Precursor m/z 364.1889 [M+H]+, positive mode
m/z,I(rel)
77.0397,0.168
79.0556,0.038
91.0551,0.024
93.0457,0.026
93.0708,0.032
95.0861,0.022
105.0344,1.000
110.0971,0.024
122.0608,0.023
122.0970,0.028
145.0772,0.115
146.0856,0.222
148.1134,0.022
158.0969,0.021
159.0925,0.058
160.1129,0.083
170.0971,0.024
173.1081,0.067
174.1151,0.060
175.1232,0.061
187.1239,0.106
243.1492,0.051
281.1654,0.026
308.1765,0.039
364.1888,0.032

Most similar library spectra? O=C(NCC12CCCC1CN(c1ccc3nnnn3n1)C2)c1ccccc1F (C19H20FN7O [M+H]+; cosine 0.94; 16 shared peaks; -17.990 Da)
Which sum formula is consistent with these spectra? C19H21N7O
Can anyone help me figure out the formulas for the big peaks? 187.1239 C12H15N2+, 175.1232 C11H15N2+, 173.1081 C11H13N2+, 160.1129 C11H14N+, 146.0856 C9H10N2+, 145.0772 C9H9N2+, 105.0344 C7H5O+, 77.0397 C6H5+
Are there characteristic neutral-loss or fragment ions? 105.0344 = benzoyl, 77.0397 = phenyl
Deduced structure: O=C(NCC12CCCC1CN(c1ccc3nnnn3n1)C2)c1ccccc1
MS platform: Bruker timsTOF Pro 2
Energy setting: 40 eV
Collision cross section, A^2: 183.4
